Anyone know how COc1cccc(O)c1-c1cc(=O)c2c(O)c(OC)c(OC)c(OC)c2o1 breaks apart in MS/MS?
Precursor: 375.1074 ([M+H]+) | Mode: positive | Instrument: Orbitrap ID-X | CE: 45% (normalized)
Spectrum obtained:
149.060 6; 197.008 17;
212.032 4; 215.019 9;
227.055 16; 327.050 34 <C17H11O7+>;
345.061 100 <C17H13O8+>; 375.108 4 <C19H19O8+>
